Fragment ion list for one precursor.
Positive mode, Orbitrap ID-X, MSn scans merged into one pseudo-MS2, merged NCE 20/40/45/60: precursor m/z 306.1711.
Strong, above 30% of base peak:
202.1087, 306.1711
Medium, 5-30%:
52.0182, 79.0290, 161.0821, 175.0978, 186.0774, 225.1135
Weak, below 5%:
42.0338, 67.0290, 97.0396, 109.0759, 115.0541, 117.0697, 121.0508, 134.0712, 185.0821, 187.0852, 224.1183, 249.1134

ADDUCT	[M+H]+
FORMULA	C18H19N5
GROUPS	benzene ring, pyrazole
SMILES	Cc1cc(C)n(-c2nccnc2N2CCc3ccccc3C2)n1
